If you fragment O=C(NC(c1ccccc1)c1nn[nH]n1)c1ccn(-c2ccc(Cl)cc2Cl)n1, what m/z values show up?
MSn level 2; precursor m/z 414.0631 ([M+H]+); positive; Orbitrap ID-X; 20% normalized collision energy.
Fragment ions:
103.0542[91] 131.0604[69] 237.9937[3] 238.9783[6] 256.0042[74] 256.9882[100] 344.0352[18]
